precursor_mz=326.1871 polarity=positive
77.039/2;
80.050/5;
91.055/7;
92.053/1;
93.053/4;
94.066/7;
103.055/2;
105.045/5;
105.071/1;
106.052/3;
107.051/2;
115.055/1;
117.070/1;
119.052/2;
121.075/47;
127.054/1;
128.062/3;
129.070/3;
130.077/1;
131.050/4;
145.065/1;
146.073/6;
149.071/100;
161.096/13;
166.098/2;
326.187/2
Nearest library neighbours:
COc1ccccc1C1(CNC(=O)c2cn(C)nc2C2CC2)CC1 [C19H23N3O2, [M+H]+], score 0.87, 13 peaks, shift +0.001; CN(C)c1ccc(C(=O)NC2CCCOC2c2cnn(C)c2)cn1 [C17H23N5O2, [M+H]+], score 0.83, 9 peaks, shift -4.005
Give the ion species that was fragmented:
[M+H]+
Formulas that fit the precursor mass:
C19H23N3O2 (+2.4 ppm), C13H25F2N3O4 (-4.6 ppm), C15H29ClFNO3 (-6.7 ppm), C13H28ClN3O4 (+9.2 ppm); 28 CHNOPSFCl formulas within 10 ppm
Formula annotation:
C19H23N3O2
Major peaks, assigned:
161.096 C11H13O+; 149.071 C8H9N2O+; 146.073 C8H8N3+; 131.050 C9H7O+; 121.075 C7H9N2+; 105.045 C6H5N2+; 91.055 C7H7+; 80.050 C5H6N+
What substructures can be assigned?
amide, methoxy, benzene ring, pyrazole
Molecular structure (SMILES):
C1C(CNC(=O)c2cnn(C)c2C2CC2)C1c1cccc(OC)c1
MS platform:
Bruker timsTOF Pro 2
Energy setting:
stepped 20/40/60 eV
Collision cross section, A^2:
183.1
